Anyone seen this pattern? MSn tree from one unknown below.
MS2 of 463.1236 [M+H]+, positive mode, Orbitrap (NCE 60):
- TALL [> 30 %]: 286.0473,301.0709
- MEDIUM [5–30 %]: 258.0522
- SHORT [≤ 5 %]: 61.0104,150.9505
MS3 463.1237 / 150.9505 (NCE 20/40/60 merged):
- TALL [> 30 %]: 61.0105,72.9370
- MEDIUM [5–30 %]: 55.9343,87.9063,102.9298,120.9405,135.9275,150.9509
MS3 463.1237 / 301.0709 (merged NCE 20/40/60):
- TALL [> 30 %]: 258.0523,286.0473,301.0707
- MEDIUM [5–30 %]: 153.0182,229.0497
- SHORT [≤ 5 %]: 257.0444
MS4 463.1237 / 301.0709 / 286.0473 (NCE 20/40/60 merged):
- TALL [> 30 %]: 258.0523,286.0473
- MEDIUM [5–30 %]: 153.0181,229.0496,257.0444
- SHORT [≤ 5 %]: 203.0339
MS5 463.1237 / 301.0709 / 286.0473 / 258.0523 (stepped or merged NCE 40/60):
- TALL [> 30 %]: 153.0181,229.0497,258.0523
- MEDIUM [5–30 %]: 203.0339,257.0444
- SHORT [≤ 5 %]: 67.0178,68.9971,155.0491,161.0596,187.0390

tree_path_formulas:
C22H23O11+, minus C6H10O5 gives C16H13O6+, minus CH3 gives C15H10O6+, minus CO gives C14H10O5+
Q: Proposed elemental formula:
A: C22H22O11
Q: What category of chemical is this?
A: Phenylpropanoids and polyketides > Flavonoids
Q: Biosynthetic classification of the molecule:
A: Shikimates and Phenylpropanoids / Flavonoids / Flavones
Q: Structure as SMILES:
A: COc1ccc(-c2cc(=O)c3c(O)cc(OC4OC(CO)C(O)C(O)C4O)cc3o2)cc1O
